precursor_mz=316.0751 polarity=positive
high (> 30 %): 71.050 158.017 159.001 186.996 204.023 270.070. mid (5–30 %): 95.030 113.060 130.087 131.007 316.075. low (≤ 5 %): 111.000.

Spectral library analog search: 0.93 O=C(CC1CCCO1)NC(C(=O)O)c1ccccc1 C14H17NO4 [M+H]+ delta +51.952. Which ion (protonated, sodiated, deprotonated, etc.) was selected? [M+H]+. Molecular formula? C14H15ClFNO4. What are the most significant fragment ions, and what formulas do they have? 270.070 C13H14ClFNO2+, 204.023 C8H8ClFNO2+, 186.996 C8H5ClFO2+, 159.001 C7H5ClFO+, 158.017 C7H6ClFN+, 131.007 C6H5ClF+, 113.060 C6H9O2+, 71.050 C4H7O+. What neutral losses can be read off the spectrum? CH2O2 (formic acid (or H2O + CO)) to 270.070. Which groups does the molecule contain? carboxylic acid; amide; benzene ring; aryl fluoride; aryl chloride. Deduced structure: c1c(C(NC(=O)CC2CCCO2)C(=O)O)ccc(Cl)c1F. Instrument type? Bruker timsTOF Pro 2. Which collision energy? stepped 20/40/60 eV. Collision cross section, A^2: 172.8.
